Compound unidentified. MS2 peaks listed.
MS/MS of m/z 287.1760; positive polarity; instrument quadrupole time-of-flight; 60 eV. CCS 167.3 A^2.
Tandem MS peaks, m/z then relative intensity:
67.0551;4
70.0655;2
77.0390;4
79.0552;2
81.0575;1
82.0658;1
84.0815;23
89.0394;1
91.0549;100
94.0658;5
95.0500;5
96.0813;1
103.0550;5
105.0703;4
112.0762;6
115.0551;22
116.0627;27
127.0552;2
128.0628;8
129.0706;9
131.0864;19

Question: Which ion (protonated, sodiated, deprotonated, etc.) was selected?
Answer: [M+H]+
Question: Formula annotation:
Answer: C17H22N2O2
Question: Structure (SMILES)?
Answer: O=C1CCCCC(C(=O)N2CCC2Cc2ccccc2)N1
